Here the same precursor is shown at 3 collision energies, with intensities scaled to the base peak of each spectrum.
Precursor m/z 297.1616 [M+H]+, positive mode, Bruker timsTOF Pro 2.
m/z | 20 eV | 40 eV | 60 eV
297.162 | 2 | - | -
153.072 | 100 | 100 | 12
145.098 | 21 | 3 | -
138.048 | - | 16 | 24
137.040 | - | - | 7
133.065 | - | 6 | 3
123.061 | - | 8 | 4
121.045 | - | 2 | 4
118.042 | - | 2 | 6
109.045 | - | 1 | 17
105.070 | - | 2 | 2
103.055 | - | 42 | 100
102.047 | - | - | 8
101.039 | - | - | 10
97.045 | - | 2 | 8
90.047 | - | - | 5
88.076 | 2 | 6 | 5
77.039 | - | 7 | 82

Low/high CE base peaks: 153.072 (C9H10FO+) / 103.055 (C8H7+).
- Identify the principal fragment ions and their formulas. 153.072 C9H10FO+; 145.098 C6H13N2O2+; 138.048 C8H7FO+; 109.045 C7H6F+; 103.055 C8H7+
- Composition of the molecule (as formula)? C15H21FN2O3
- Exam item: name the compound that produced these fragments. 2-{[1-(2-fluoro-6-methoxyphenyl)ethyl]amino}-1-(morpholin-4-yl)ethan-1-one
- Inferred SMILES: COc1cccc(F)c1C(C)NCC(=O)N1CCOCC1
